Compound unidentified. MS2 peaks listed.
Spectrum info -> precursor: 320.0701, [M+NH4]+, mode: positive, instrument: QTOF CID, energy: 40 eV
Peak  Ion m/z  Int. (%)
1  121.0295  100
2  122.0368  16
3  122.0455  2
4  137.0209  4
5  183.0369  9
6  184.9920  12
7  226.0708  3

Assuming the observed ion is [M+NH4]+, M is 320.0701 - 18.0338 = 302.0363 Da.
For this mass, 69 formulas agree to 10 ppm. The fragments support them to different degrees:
C14H10N2O4S +0.5 ppm, 100%
C7H5ClF2N10 +2.5 ppm, 100%
C7H7F5N6S -3.4 ppm, 100%
C7H5ClF2N10 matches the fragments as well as C14H10N2O4S; still, the formula is C14H10N2O4S (+0.5 ppm, RDBE 11).
Top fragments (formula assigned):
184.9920 C7H5O4S+, loss of C7H9N3
121.0295 C7H5O2+, loss of C7H9N3O2S
Structure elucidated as N#Cc1ccccc1NS(=O)(=O)c1ccc2c(c1)OCO2; its formula is C14H10N2O4S.
Be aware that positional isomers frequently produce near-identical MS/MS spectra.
